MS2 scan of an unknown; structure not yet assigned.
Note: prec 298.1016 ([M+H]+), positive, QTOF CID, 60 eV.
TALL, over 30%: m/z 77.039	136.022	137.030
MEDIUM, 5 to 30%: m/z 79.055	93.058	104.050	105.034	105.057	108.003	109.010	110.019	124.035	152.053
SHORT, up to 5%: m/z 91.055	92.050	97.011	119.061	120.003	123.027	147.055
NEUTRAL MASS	297.0936
PRECURSOR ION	C16H16N3OS+
FRAGMENTS	152.053 C8H10NS+; 137.030 C7H7NS+; 136.022 C7H6NS+; 104.050 C7H6N+; 77.039 C6H5+
DIAGNOSTIC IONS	77.039 = phenyl
FORMULA	C16H15N3OS
RDBE	11
GROUPS	aniline nitrogen; thioether; benzene ring
SMILES	CSc1cccc(NCc2nnc(-c3ccccc3)o2)c1
